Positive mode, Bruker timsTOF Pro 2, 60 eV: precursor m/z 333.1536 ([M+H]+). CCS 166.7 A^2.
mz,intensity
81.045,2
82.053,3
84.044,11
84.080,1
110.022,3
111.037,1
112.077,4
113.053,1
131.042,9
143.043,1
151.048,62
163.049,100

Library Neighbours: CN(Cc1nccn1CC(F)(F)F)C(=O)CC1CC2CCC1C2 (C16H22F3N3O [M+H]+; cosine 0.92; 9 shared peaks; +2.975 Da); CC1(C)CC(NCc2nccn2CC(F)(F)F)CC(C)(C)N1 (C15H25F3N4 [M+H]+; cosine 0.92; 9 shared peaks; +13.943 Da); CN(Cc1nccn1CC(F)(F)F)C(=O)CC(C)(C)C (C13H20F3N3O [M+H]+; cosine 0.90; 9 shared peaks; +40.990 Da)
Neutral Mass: 332.1460
Formula: C14H19F3N4O2
Groups: amide, lactam, imidazole, trifluoromethyl
Smiles: CCN1CC(C(=O)N(C)Cc2nccn2CC(F)(F)F)CC1=O
Name: 1-ethyl-N-methyl-5-oxo-N-{[1-(2,2,2-trifluoroethyl)-1H-imidazol-2-yl]methyl}pyrrolidine-3-carboxamide
